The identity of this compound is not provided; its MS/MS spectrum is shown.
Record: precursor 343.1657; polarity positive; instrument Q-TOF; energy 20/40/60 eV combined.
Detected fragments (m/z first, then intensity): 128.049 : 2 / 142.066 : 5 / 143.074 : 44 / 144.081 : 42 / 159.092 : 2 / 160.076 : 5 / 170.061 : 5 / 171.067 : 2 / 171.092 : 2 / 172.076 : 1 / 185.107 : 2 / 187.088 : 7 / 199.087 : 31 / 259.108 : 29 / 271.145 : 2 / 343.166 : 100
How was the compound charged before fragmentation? [M+H]+
Elemental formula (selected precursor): C19H23N2O4+
Molecular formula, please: C19H22N2O4
Rings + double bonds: 10
SMILES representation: Cc1cc(C(=O)N(CCC(=O)O)C2CCOCC2)c2ccccc2n1
